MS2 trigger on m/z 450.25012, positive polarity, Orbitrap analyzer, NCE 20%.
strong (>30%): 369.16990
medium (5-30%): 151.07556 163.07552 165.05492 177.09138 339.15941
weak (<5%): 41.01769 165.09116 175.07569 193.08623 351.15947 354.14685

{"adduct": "[M+NH4]+", "neutral_mass": "432.2148", "formula": "C24H32O7", "class": "Lignans, neolignans and related compounds / Dibenzylbutane lignans", "np_class": "Shikimates and Phenylpropanoids / Lignans", "name": "Niranthin", "smiles": "COCC(Cc1ccc(OC)c(OC)c1)C(COC)Cc1cc(OC)c2c(c1)OCO2", "main_genus": "Phyllanthus"}
